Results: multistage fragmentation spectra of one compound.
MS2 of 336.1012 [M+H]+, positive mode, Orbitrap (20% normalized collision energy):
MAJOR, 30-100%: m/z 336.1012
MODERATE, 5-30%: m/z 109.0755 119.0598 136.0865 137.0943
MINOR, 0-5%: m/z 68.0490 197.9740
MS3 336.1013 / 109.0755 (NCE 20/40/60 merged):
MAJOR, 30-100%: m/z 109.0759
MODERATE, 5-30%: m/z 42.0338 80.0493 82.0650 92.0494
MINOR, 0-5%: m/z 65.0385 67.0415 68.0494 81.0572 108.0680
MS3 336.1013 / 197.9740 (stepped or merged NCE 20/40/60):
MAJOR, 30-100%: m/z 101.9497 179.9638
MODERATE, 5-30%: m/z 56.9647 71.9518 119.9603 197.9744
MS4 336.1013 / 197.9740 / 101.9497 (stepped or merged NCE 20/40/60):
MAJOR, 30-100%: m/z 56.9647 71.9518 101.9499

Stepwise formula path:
C15H18N3O4S+, minus C9H9NO4S gives C6H9N2+
FORMULA: C15H17N3O4S
SMILES: Cn1cc(NS(=O)(=O)c2ccc(CC(=O)O)cc2)c(C2CC2)n1
